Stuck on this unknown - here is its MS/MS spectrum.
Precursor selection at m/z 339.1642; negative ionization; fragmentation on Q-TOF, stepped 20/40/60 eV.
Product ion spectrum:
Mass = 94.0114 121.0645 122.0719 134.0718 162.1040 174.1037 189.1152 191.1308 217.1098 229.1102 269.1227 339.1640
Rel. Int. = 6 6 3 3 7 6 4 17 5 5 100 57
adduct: [M-H]-
formula: C16H22F2N4O2
smiles: O=C(N1CCCC(c2n[nH]c(C3CC3)n2)C1)C(F)(F)C1(O)CCC1
